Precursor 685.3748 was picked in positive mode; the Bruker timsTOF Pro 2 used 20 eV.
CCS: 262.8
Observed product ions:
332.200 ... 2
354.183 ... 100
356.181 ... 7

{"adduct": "[2M+Na]+", "formula": "C15H29N3O3S"}
